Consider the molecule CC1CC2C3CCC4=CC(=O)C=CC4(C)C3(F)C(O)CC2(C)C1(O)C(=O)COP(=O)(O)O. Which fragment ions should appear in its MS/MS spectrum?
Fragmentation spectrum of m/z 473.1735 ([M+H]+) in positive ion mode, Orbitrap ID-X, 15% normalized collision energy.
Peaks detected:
MAJOR [>30%]	277.158,291.174,301.159,309.185,319.169,337.179,355.190
MODERATE [5-30%]	237.127
